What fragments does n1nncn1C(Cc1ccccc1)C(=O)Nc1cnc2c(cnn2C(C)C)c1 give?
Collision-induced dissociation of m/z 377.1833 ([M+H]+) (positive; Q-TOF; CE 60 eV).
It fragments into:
strong (>30%): 160.0626 106.0413 133.0521 [C6H5N4+] 105.0460
medium (5-30%): 103.0554 [C8H7+] 128.0503 [C9H6N+] 187.0715 91.0554 [C7H7+] 120.0818 [C8H10N+] 135.0670 [C6H7N4+] 132.0566
